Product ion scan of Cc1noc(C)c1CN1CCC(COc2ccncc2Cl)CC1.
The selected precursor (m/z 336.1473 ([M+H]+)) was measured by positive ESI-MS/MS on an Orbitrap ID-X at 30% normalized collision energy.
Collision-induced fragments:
```text
#1 68.0491=26 C4H6N+
#2 98.0960=34 C6H12N+
#3 110.0596=100 C6H8NO+
#4 227.0944=37 C11H16ClN2O+
#5 336.1454=2
```
